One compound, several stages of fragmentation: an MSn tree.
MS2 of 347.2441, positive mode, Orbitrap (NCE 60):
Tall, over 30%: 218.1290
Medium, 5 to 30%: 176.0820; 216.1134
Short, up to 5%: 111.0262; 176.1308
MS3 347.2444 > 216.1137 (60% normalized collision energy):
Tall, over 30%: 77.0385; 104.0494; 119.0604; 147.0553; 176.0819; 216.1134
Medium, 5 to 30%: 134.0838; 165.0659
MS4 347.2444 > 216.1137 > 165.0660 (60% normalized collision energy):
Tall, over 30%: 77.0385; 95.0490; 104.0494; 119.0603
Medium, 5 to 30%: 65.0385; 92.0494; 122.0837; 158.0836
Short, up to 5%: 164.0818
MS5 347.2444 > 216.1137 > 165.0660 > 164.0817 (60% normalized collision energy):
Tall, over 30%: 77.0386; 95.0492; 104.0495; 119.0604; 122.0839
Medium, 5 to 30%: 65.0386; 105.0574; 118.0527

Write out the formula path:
C19H31N4O2+ -(C7H17NO)-> C12H14N3O+
{"adduct": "[M+H]+", "formula": "C19H30N4O2", "smiles": "CCC1(C)CN(C(=O)NCc2cc(C)nc(N3CCCC3)c2)CCO1"}
